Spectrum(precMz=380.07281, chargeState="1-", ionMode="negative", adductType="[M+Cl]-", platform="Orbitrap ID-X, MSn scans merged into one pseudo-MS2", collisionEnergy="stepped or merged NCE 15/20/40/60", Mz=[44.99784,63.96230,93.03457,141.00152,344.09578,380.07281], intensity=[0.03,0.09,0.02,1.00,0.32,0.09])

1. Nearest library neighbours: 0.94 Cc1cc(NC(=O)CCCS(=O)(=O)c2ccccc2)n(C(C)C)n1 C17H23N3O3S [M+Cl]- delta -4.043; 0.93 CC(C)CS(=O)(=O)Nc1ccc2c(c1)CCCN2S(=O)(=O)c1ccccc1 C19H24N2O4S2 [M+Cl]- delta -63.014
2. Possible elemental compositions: C18H19NO4S (-0.2 ppm), C12H22Cl2FN3O3 (+3.4 ppm), C10H19Cl2F2N7 (-3.8 ppm), C20H21Cl2N (-4.9 ppm); 40 CHNOPSFCl formulas within 5 ppm
3. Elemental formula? C18H19NO4S
4. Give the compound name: N-(3-acetylphenyl)-4-(benzenesulfonyl)butanamide
5. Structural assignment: CC(=O)c1cccc(NC(=O)CCCS(=O)(=O)c2ccccc2)c1
